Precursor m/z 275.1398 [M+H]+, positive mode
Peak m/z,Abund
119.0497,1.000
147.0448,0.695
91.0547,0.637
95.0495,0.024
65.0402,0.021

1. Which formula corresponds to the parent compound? C15H18N2O3
2. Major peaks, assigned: 147.0448 C9H7O2+, 119.0497 C8H7O+, 91.0547 C7H7+
3. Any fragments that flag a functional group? 91.0547 = benzyl/tropylium
4. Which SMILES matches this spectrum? CC1NC(=O)CCC1NC(=O)c1ccc2c(c1)COC2
5. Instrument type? Bruker timsTOF Pro 2
6. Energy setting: 40 eV
7. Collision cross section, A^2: 171.2
